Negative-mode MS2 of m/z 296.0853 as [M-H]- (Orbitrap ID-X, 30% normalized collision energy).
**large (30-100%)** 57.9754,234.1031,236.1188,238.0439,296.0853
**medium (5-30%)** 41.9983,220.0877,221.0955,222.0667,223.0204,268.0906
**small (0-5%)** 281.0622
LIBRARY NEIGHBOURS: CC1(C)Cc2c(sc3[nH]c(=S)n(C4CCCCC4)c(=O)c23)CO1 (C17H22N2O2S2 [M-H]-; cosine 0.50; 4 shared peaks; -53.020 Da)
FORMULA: C16H15N3OS
PRECURSOR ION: C16H14N3OS-
CLASS: Organoheterocyclic compounds / Benzoxazines
GROUPS: aniline nitrogen, nitrile, benzene ring
SMILES: Cn1c(C#N)ccc1-c1ccc2c(c1)C(C)(C)OC(=S)N2
NAME: Tanaproget
